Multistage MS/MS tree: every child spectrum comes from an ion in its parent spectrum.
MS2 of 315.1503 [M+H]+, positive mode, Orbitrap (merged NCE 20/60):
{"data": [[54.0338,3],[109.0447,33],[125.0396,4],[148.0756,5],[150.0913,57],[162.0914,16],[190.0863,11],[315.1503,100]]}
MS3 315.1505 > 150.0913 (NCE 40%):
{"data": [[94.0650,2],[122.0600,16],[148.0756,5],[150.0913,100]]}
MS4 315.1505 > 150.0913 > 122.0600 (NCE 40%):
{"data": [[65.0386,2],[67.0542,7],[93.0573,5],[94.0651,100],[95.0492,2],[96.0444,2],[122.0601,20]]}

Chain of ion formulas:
C18H20FN2O2+ -(C9H8FNO)-> C9H12NO+ -(C2H4)-> C7H8NO+
1. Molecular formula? C18H19FN2O2
2. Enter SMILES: c1cc(OCC(=O)NCc2ccccc2F)c2c(n1)CCCC2
